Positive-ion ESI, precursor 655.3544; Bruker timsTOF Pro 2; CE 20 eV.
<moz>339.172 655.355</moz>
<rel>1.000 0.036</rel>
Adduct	[2M+Na]+
Formula	C15H28N2O3S
Precursor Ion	C30H56N4NaO6S2+
